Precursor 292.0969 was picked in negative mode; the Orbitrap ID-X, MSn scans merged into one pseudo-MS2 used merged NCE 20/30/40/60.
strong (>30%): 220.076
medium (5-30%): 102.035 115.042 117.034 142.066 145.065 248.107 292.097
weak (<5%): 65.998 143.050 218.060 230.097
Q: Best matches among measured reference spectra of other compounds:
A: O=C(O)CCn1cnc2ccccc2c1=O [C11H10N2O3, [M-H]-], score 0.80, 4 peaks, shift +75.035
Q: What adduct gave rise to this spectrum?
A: [M-H]-
Q: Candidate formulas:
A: C7H17F2N3O7 (+2.5 ppm), C10H16F5NO3 (-2.9 ppm), C18H15NO3 (-3.5 ppm), C12H20ClNO5 (+4.0 ppm), C11H20NO6P (+4.6 ppm); 19 CHNOPSFCl formulas within 5 ppm
Q: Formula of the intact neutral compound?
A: C18H15NO3
Q: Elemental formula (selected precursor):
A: C18H14NO3-
Q: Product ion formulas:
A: 248.107 C17H14NO-; 220.076 C15H10NO-; 142.066 C10H8N-; 115.042 C8H5N-
Q: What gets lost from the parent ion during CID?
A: CO2 (carbon dioxide) to 248.107
Q: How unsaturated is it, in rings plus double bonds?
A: 12
Q: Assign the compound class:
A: Organoheterocyclic compounds > Azoles > Oxazoles
Q: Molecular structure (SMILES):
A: O=C(O)CCc1nc(-c2ccccc2)c(-c2ccccc2)o1
Q: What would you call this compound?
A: oxaprozin
